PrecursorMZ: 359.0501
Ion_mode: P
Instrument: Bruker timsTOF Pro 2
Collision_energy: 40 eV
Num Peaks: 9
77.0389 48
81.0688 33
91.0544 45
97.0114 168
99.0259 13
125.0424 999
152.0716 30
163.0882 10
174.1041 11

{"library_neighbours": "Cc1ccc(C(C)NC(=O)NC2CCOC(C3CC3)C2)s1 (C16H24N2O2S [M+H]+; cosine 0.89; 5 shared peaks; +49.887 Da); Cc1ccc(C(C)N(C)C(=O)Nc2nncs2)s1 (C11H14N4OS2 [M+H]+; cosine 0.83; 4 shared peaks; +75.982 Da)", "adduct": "[M+Na]+", "candidate_formulas": "C15H16N2O3S2 (+1.9 ppm), C13H13N4O5P (-4.4 ppm), C19H12O6 (-7.5 ppm); 113 CHNOPSFCl formulas within 10 ppm", "formula": "C15H16N2O3S2", "fragments": "125.0424 C7H9S+; 97.0114 C5H5S+; 77.0389 C6H5+", "smiles": "CCc1ccsc1CNS(=O)(=O)Cc1noc2ccccc12"}
